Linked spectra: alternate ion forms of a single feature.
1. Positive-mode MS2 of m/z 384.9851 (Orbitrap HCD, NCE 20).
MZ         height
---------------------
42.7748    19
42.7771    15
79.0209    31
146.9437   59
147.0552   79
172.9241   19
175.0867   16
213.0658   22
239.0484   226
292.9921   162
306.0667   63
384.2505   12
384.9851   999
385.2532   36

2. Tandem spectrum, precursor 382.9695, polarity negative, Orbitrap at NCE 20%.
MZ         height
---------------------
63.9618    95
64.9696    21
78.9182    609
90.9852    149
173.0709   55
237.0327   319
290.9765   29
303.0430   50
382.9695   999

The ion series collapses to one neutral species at 383.9778 from 384.9851 as [M+H]+, 383.9768 from 382.9695 as [M-H]-.
Elemental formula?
C14H13BrN2O4S
Main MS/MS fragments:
from the [M+H]+ precursor, 306.0667 C14H14N2O4S+; 292.9921 C12H10BrN2O2+; 239.0484 C10H11N2O3S+; 147.0552 C8H7N2O+; 146.9437 C4H4BrO+
Structure, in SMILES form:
O=C(Nc1cccc(N2CCCS2(=O)=O)c1)c1ccc(Br)o1
